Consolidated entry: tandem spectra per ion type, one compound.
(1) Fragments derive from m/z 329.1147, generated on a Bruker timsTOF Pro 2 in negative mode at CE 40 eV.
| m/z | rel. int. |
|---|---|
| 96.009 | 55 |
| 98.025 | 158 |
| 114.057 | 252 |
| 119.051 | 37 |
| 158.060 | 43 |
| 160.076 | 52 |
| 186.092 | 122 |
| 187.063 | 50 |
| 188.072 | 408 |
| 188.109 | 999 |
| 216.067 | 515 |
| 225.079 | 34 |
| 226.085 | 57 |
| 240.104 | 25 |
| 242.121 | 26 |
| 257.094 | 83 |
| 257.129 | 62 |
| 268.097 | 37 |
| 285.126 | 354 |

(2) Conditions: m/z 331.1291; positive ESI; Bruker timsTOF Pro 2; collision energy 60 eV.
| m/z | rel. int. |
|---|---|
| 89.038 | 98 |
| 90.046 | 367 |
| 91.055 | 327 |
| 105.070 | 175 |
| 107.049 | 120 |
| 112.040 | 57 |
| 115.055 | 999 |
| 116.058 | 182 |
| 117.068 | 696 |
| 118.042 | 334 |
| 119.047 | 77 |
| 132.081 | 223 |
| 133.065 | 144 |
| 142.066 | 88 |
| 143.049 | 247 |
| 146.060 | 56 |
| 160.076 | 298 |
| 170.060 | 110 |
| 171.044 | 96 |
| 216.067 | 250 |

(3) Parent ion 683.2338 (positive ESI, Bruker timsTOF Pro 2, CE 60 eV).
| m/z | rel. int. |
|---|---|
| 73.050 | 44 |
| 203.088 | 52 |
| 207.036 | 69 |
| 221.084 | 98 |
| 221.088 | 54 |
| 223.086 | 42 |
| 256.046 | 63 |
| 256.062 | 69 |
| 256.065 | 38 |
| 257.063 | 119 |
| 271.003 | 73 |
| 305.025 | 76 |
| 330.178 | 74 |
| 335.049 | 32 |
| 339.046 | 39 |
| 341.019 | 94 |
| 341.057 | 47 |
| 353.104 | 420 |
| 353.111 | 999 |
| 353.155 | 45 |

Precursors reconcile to 330.1220 from 329.1147 as [M-H]-; 330.1218 from 331.1291 as [M+H]+; 330.1223 from 683.2338 as [2M+Na]+.
{"formula": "C17H18N2O5", "fragments": "from the [2M+Na]+ precursor, 353.111 C17H18N2NaO5+, 256.062 C14H10NO4+, 223.086 C14H11N2O+", "smiles": "O=C1CC(Cc2ccc(C(=O)N3CCCC3C(=O)O)cc2)C(=O)N1"}
